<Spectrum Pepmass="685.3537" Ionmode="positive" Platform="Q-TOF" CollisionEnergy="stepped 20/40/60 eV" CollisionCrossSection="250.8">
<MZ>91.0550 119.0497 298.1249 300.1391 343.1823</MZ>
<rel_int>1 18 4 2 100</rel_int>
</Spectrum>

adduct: [2M+H]+
formula: C20H23FN2O2
groups: amide; alcohol; tertiary amine; benzene ring; pyrrolidine; aryl fluoride
name: 1-{3-[(dimethylamino)methyl]benzoyl}-5-(4-fluorophenyl)pyrrolidin-3-ol
smiles: CN(C)Cc1cccc(C(=O)N2CC(O)CC2c2ccc(F)cc2)c1
